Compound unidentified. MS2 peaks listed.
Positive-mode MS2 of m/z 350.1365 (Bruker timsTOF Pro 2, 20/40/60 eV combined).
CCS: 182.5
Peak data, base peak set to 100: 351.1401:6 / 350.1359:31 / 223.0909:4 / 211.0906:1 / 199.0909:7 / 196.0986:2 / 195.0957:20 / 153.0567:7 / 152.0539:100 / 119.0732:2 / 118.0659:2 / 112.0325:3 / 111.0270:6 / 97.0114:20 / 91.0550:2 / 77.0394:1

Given [M+H]+, one obtains M = 350.1365 - 1.0073 = 349.1292 Da.
72 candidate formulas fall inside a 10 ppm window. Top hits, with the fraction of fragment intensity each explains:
C12H18F3N7S -1.2 ppm, 97%
C13H20FN3O7 +2.0 ppm, 97%
C17H23N3OS2 +2.8 ppm, 97%
C13H23N3O6S -4.4 ppm, 97%
Same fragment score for C17H23N3OS2 and C12H18F3N7S; reported formula C17H23N3OS2 (error +2.8 ppm, RDBE 8).
Which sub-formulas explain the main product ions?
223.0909 C11H15N2OS+, loss of C6H9NS
199.0909 C9H15N2OS+, loss of C8H9NS
195.0957 C10H15N2S+, loss of C7H9NOS
152.0539 C8H10NS+, loss of C9H14N2OS
111.0270 C6H7S+, loss of C11H17N3OS
97.0114 C5H5S+, loss of C12H19N3OS
Fragment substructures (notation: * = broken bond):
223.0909 *C(=O)CN(C)Cc1nc2c(s1)CCCC2
199.0909 *N(C)CC(=O)N(C)Cc1cccs1
195.0957 *CN(C)Cc1nc2c(s1)CCCC2
152.0539 *Cc1nc2c(s1)CCCC2
Note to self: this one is CN(CC(=O)N(C)Cc1cccs1)Cc1nc2c(s1)CCCC2, C17H23N3OS2.
